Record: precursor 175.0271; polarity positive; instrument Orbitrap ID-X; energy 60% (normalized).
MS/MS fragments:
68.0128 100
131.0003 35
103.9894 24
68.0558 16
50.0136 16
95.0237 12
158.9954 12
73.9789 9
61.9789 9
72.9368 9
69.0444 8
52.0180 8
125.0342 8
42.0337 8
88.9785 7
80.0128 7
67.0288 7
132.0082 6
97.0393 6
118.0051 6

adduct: [M+H]+
formula: C6H7ClN2O2
smiles: COc1cc(Cl)nnc1OC
name: 6-CHLORO-3,4-DIMETHOXYPYRIDAZINE
